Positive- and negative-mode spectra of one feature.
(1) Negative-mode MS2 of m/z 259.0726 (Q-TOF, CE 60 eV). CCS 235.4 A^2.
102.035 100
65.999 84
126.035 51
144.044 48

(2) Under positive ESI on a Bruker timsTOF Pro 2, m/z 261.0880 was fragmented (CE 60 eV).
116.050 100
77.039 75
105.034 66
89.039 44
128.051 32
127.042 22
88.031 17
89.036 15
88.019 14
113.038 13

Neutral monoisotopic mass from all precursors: 260.0799 from 259.0726 as [M-H]-, 260.0807 from 261.0880 as [M+H]+.
{"formula": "C13H12N2O4", "fragments": "from the [M+H]+ precursor, 128.051 C9H6N+, 127.042 C9H5N+, 116.050 C8H6N+, 77.039 C6H5+", "smiles": "c1(C(=O)NC(C)C(=O)O)cc(-c2ccccc2)on1"}
